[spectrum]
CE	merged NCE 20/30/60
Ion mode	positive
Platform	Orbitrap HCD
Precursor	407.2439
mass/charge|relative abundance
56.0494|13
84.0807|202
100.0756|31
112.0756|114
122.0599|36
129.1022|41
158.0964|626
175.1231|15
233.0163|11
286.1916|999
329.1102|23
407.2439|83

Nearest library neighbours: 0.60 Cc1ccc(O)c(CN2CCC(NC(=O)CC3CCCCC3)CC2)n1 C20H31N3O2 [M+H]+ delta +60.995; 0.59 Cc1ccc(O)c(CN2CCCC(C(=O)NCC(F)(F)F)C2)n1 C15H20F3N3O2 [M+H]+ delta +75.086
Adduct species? [M+H]+
Molecular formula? C24H30N4O2
Note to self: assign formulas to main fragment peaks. 286.1916 C17H24N3O+, 158.0964 C11H12N+, 84.0807 C5H10N+
Which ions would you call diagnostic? 84.0807 = tetrahydropyridinium (piperidine type)
Which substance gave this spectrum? 1-(3,5-DIMETHYL-1H-PYRROLE-2-CARBONYL)-N-[2-(5-METHYL-1H-INDOL-3-YL)ETHYL]PIPERIDINE-3-CARBOXAMIDE
Any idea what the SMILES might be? Cc1ccc2[nH]cc(CCNC(=O)C3CCCN(C(=O)c4[nH]c(C)cc4C)C3)c2c1
